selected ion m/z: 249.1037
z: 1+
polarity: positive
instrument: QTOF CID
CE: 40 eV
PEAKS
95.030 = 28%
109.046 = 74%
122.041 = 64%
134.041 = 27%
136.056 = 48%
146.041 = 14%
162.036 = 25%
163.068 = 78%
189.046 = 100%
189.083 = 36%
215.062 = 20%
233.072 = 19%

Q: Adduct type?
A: [M+H]+
Q: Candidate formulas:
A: C13H13FN2O2 (+1.3 ppm), C15H17ClO (-1.5 ppm), C11H18FO3P (-5.4 ppm), C8H13F5N2O (+6.5 ppm); 17 CHNOPSFCl formulas within 10 ppm
Q: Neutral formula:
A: C13H13FN2O2
Q: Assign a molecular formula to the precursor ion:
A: C13H14FN2O2+
Q: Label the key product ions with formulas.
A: 189.046 C10H6FN2O+; 163.068 C9H8FN2+; 109.046 C7H6F+
Q: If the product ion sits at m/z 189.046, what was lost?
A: C3H8O
Q: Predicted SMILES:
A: CC(C)c1c(C(=O)O)cnn1-c1ccc(F)cc1
